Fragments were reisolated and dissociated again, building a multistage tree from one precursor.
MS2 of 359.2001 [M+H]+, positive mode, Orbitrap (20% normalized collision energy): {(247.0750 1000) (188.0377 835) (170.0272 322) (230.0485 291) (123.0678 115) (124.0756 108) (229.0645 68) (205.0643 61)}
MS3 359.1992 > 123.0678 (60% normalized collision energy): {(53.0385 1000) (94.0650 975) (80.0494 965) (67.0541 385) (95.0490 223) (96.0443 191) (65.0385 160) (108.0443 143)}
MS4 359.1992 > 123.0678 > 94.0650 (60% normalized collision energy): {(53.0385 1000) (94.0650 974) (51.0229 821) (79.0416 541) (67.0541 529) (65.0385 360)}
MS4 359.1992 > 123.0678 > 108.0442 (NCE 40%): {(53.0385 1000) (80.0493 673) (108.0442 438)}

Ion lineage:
C17H31N2O4S+ -(C10H22NO3S)-> C7H9NO+ -(CHO)-> C6H8N+
C17H31N2O4S+ -(C10H22NO3S)-> C7H9NO+ -(CH3)-> C6H6NO+
1. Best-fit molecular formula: C17H30N2O4S
2. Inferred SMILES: CC(=O)N1CC2(C1)C(C(=O)NC(C)(C)CC(C)(C)C)CCS2(=O)=O
